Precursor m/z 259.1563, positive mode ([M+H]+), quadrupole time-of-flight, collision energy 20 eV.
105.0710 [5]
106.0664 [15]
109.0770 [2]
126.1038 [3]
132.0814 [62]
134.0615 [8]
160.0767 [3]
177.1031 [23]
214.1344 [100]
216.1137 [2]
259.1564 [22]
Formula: C14H18N4O
Fragments: 214.1344 C13H16N3+, 177.1031 C10H13N2O+, 132.0814 C9H10N+
Smiles: Cc1cnn(CCNC(C(N)=O)c2ccccc2)c1
